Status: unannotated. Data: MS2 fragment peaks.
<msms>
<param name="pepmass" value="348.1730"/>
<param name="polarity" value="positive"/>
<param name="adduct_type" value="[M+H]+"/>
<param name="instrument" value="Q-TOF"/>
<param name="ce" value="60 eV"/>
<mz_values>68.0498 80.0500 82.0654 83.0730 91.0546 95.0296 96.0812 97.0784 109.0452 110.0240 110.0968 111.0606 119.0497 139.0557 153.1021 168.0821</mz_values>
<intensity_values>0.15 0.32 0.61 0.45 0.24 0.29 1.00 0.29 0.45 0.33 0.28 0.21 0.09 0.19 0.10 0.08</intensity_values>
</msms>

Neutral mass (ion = [M+H]+): 348.1730 - 1.0073 = 347.1657 Da.
Of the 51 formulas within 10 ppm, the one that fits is C18H22FN3O3 (+3.5 ppm, RDBE 9).
Key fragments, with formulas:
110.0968 C7H12N+, loss of C11H11FN2O3
110.0240 C5H4NO2+, loss of C13H19FN2O
109.0452 C7H6F+, loss of C11H17N3O3; fluorobenzyl
96.0812 C6H10N+, loss of C12H13FN2O3
95.0296 C6H4F+, loss of C12H19N3O3
91.0546 C7H7+, loss of C11H16FN3O3
83.0730 C5H9N+, loss of C13H14FN2O3
82.0654 C5H8N+, loss of C13H15FN2O3
80.0500 C5H6N+, loss of C13H17FN2O3
For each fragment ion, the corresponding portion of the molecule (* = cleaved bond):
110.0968 *CCN1CCC(*)CC1
110.0240 *C(=O)c1cc(C)on1
96.0812 *CN1CCC(*)CC1
95.0296 *c1ccc(F)cc1
Output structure Cc1cc(C(=O)NC2CCN(CCOc3ccc(F)cc3)CC2)no1, formula C18H22FN3O3.
